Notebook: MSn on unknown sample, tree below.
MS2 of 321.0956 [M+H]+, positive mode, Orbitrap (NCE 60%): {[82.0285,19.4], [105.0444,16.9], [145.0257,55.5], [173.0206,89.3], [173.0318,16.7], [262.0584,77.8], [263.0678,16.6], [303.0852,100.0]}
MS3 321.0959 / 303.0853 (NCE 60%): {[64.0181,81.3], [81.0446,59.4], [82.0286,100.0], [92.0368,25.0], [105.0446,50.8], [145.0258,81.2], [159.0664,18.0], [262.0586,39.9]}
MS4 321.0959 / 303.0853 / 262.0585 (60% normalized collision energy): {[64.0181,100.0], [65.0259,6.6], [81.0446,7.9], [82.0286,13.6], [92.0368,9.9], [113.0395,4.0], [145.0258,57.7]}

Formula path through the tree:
C15H12F3N4O+, minus H2O gives C15H10F3N4+, minus C2H3N gives C13H7F3N3+
{"formula": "C15H11F3N4O", "smiles": "Cc1nc2c(NC(=O)c3cccc(C(F)(F)F)c3)cccn2n1", "name": "N-{2-METHYL-[1,2,4]TRIAZOLO[1,5-A]PYRIDIN-8-YL}-3-(TRIFLUOROMETHYL)BENZAMIDE"}
